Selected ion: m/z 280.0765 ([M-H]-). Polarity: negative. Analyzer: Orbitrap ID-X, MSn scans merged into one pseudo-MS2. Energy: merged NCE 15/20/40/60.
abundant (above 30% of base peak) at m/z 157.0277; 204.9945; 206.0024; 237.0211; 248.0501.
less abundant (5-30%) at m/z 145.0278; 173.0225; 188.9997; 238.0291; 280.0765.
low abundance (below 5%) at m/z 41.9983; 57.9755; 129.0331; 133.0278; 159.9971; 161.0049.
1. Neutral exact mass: 281.0834
2. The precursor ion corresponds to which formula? C12H14N3O3S-
3. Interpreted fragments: 248.0501 C11H10N3O2S-; 237.0211 C9H7N3O3S-; 206.0024 C8H4N3O2S-; 204.9945 C8H3N3O2S-; 157.0277 C8H3N3O-
4. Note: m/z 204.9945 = C8H3N3O2S-
5. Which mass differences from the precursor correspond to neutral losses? CH4O (methanol) to 248.0501
6. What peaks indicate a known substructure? 41.9983 = cyanate
7. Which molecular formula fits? C12H15N3O3S
8. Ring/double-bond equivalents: 7
9. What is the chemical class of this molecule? Benzimidazoles
10. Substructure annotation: methoxy, carbamate, benzene ring, imidazole
11. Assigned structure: CCC[S+]([O-])c1ccc2nc(NC(=O)OC)[nH]c2c1
12. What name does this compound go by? Ricobendazole
13. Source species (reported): Penicillium solitum
